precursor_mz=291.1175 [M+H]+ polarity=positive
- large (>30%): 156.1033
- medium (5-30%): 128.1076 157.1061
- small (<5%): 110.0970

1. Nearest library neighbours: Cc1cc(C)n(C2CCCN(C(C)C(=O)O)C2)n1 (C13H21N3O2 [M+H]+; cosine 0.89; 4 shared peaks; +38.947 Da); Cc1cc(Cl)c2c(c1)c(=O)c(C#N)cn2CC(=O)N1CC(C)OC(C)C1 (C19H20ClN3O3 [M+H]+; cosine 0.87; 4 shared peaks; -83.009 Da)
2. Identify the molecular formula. C15H18N2O2S
3. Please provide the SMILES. CCC(C(=O)O)N1CCCC1c1nc2ccccc2s1
4. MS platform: Bruker timsTOF Pro 2
5. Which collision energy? 20/40/60 eV combined
